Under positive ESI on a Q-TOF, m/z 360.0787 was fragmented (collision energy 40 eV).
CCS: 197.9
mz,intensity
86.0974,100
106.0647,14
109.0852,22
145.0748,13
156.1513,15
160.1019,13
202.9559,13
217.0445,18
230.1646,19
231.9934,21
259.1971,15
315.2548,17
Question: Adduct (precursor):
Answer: [M+H]+
Question: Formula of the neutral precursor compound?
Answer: C14H18ClN3O4S
Question: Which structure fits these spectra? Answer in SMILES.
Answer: Clc1ccc(S(=O)(=O)NC)cc1C(=O)N1CCOC2CNCC21
Question: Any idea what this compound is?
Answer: 3-[(4aR,7aS)-octahydropyrrolo[3,4-b][1,4]oxazine-4-carbonyl]-4-chloro-N-methylbenzene-1-sulfonamide
